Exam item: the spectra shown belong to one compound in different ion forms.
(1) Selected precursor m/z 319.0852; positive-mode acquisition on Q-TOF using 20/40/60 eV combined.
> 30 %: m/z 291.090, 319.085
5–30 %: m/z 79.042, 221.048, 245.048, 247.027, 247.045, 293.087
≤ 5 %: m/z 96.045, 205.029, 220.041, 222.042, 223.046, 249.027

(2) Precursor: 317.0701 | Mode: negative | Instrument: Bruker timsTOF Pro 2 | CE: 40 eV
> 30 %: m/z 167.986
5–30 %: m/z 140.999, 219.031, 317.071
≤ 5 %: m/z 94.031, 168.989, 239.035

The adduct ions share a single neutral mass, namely 318.0779 from 319.0852 as [M+H]+, 318.0774 from 317.0701 as [M-H]-.
{"formula": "C16H15ClN2O3", "fragments": "from the [M+H]+ precursor, 291.090 C15H16ClN2O2+, 247.027 C12H8ClN2O2+, 245.048 C13H10ClN2O+, 221.048 C11H10ClN2O+, 79.042 C5H5N+", "smiles": "C1COC(C(=O)Nc2ccc(Oc3ccncc3)c(Cl)c2)C1"}
